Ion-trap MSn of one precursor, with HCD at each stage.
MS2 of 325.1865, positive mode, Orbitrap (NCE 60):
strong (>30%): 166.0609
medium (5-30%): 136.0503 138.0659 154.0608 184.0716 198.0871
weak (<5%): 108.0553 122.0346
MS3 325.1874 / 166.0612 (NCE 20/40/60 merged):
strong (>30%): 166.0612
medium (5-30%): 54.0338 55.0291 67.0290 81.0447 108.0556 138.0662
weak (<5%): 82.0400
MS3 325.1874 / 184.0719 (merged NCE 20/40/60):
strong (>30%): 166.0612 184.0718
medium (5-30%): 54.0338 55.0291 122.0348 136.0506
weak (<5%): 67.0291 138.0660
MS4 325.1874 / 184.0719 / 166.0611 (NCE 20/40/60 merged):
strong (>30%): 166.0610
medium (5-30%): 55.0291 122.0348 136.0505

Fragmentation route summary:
C15H25N4O4+, minus C8H17NO2 gives C7H8N3O2+
C15H25N4O4+, minus C8H15NO gives C7H10N3O3+, minus H2O gives C7H8N3O2+
{"adduct": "[M+H]+", "formula": "C15H24N4O4", "smiles": "COC(=O)c1c(NC(=O)NCCCC(C)C)nc2n1CCOC2"}
